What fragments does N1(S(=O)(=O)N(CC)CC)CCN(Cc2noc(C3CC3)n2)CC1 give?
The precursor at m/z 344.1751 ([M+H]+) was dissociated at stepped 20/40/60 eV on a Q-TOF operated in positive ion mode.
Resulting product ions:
# S (30-100%)
163.0543,203.0606,234.1282 [C9H20N3O2S+],271.0869 [C10H15N4O3S+]
# M (5-30%)
86.0968 [C5H12N+],97.0765 [C5H9N2+],99.0922 [C5H11N2+],207.1251 [C10H15N4O+],344.1761 [C14H26N5O3S+]
# W (0-5%)
85.0765 [C4H9N2+],136.0432 [C4H10NO2S+],139.0987 [C6H11N4+],161.0382 [C5H9N2O2S+],164.0831 [C8H10N3O+]
